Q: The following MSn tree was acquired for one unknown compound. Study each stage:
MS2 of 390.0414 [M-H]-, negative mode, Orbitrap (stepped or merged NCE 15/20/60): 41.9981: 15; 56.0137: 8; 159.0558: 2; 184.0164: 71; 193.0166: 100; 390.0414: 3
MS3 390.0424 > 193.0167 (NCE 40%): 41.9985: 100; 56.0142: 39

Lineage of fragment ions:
C18H14Cl2N3O3- -(C9H8ClNO2)-> C9H6ClN2O-
Q: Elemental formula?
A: C18H15Cl2N3O3
Q: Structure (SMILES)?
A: c1cc(Cl)cc(-c2noc(CCNC(=O)c3ccc(Cl)c(OC)c3)n2)c1
